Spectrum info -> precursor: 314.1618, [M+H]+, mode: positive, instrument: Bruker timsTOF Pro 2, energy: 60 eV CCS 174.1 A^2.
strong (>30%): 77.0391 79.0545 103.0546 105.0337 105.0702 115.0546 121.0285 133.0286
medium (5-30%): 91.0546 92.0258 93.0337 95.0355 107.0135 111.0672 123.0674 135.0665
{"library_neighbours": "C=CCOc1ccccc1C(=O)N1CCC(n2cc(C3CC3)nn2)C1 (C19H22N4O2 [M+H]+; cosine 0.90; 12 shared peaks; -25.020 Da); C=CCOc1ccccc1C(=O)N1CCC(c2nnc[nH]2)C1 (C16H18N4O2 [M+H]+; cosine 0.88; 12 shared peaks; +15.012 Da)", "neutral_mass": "313.1539", "formula": "C16H19N5O2", "diagnostic_ions": "105.0337 = benzoyl; 77.0391 = phenyl", "smiles": "C=CCOc1ccccc1C(=O)N1CCN(c2nc[nH]n2)CC1"}
